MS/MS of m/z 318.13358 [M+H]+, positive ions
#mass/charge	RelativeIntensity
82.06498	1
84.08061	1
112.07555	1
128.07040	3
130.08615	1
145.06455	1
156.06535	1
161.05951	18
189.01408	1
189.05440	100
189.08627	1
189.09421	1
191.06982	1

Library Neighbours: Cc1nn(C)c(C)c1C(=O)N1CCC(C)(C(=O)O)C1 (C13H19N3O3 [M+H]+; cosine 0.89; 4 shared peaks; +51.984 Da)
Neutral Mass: 317.1263
Formula: C17H19NO5
Rdbe: 9
Smiles: COc1ccc2c(c1)C=C(C(=O)N1CCC(C(=O)O)CC1)CO2
Instrument: Orbitrap ID-X
Collision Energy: 30% (normalized)
